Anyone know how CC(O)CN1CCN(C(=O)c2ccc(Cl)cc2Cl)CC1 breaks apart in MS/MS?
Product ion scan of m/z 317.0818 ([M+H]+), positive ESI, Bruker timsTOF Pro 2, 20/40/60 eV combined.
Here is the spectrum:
108.984 (8) C6H2Cl+; 144.961 (32) C6H3Cl2+; 172.957 (100) C7H3Cl2O+; 215.999 (4) C9H8Cl2NO+;
242.014 (7) C11H10Cl2NO+; 256.030 (2) C12H12Cl2NO+; 274.040 (8) C12H14Cl2NO2+; 299.072 (8) C14H17Cl2N2O+;
317.083 (65) C14H19Cl2N2O2+
